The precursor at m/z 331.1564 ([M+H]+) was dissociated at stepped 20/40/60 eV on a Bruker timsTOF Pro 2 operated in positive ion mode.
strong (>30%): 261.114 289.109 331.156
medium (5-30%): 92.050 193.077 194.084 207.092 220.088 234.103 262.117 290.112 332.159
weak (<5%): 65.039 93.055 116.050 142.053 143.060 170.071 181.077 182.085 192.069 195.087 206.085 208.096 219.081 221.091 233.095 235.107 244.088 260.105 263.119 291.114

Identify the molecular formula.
C20H18N4O
Compound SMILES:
CC(C)n1c(-c2ccc(Oc3cnccn3)cc2)nc2ccccc21
